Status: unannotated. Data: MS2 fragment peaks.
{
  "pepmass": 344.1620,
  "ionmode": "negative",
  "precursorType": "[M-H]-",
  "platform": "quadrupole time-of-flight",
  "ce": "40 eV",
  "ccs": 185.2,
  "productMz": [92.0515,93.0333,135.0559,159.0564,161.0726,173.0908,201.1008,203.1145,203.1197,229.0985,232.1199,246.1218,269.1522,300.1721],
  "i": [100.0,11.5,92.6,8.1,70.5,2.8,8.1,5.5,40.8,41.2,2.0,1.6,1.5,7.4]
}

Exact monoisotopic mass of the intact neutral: 345.1689
m/z 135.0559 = C7H7N2O-
Which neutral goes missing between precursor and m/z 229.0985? C5H9NO2
Deduce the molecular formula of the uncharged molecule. C18H23N3O4
Degree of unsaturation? 9
Substructures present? carboxylic acid; amide; pyridine; piperidine; pyrrolidine
Give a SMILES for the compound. C(=O)(O)c1cnc(C)c(C(=O)N2CCC(C(=O)N3CCCC3)CC2)c1
